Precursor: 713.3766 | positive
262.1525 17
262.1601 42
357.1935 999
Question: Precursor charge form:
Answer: [2M+H]+
Question: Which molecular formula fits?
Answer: C19H24N4O3
Question: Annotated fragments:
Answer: 357.1935 C19H25N4O3+
Question: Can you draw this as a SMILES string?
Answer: Cc1c(C(=O)N2CCC(Oc3ccncc3)C2)cnn1C1CCOCC1
Question: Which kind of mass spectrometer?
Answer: Bruker timsTOF Pro 2
Question: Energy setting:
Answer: 20 eV
Question: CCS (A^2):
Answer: 276.7
